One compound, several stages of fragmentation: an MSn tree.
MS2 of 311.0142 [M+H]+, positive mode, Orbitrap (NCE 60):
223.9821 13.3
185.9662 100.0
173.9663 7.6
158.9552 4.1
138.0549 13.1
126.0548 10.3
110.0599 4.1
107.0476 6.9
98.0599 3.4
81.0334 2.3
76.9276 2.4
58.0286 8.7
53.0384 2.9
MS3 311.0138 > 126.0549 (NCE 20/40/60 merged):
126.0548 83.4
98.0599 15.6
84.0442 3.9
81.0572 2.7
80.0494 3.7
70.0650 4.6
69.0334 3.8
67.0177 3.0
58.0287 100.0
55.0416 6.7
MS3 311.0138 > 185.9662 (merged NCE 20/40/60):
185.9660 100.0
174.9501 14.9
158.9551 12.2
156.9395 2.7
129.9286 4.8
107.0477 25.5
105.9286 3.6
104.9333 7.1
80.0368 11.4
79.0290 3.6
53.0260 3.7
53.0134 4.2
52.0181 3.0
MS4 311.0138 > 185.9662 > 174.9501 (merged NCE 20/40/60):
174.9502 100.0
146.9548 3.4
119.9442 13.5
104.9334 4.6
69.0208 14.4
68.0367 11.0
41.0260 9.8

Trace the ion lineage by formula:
C11H12BrN4O2+ -(C5H4BrN3)-> C6H8NO2+
C11H12BrN4O2+ -(C6H7NO2)-> C5H5BrN3+
- What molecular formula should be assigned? C11H11BrN4O2
- What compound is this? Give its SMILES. CN1C(=O)C2CN(c3ncc(Br)cn3)CC2C1=O
